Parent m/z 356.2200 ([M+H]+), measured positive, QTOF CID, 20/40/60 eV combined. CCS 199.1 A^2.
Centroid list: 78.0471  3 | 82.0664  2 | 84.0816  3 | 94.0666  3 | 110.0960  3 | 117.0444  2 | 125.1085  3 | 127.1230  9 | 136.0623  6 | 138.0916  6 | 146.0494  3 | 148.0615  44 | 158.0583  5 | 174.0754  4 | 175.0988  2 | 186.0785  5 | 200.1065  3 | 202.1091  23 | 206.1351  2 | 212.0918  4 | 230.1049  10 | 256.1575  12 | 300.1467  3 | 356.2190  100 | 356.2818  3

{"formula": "C18H25N7O", "smiles": "n12cnnc1ccc(N1CCC(C(=O)N3C4CCC3CN(C)C4)CC1)n2"}
